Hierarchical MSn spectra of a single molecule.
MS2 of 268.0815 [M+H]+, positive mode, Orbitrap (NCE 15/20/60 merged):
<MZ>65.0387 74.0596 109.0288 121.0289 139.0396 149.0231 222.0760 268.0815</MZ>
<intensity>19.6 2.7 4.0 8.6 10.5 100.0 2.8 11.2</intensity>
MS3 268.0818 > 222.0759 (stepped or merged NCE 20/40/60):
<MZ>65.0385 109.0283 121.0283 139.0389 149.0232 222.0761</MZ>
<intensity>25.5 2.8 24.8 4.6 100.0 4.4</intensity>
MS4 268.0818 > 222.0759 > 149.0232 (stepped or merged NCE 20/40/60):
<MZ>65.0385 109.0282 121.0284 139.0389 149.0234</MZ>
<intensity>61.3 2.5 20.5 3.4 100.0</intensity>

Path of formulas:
C12H14NO6+ -(CH2O2)-> C11H12NO4+ -(C3H7NO)-> C8H5O3+
Which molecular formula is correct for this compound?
C12H13NO6
Report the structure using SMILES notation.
O=C(O)C(C)(O)CNC(=O)c1ccc2c(c1)OCO2
